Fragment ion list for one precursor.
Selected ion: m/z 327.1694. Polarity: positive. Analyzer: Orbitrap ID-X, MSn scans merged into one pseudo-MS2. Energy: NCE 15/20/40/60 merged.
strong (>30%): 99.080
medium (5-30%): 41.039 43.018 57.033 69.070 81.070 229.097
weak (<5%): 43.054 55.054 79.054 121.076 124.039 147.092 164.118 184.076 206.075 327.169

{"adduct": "[M+H]+", "formula": "C19H22N2O3", "rdbe": "10", "smiles": "CN(C(=O)c1ccc(OCC2CCOCC2)nc1)c1ccccc1"}
